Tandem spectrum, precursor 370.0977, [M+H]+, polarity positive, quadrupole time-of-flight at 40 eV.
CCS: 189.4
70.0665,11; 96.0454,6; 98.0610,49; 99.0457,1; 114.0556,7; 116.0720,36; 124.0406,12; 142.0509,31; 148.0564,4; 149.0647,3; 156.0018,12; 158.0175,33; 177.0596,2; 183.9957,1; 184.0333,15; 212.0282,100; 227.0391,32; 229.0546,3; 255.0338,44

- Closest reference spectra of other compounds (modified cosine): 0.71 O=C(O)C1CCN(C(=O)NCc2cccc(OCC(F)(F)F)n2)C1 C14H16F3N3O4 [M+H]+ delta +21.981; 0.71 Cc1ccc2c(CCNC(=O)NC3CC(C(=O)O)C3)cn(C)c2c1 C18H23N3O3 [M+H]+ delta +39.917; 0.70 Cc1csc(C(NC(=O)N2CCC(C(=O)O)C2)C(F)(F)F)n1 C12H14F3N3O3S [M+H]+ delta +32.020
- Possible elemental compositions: C16H17ClFN3O4 (+3.4 ppm), C11H23ClF2NO6P (-4.2 ppm), C10H23F3N3O2PS2 (-4.7 ppm), C12H16ClN9OS (+4.7 ppm), C11H23ClF3N3OS2 (-5.1 ppm); 129 CHNOPSFCl formulas within 10 ppm
- Deduce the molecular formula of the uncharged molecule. C16H17ClFN3O4
- Give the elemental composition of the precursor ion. C16H18ClFN3O4+
- What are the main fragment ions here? 255.0338 C11H9ClFN2O2+, 212.0282 C10H8ClFNO+, 98.0610 C5H8NO+
- SMILES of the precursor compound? O=C(O)C1CCN(C(=O)NC2CCN(c3ccc(F)c(Cl)c3)C2=O)C1
- Identity: 1-{[1-(3-chloro-4-fluorophenyl)-2-oxopyrrolidin-3-yl]carbamoyl}pyrrolidine-3-carboxylic acid
